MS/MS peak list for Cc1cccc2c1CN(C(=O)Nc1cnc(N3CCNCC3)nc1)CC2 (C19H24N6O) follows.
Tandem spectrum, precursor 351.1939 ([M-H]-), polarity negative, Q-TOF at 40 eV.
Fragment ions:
108.0444 85
121.0516 22 C5H5N4-
134.0594 121
144.0811 55 C10H10N-
149.0467 47 C6H5N4O-
178.1097 999 C8H12N5-
204.0888 121 C9H10N5O-
351.1944 24 C19H23N6O-
Collision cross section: 199.1
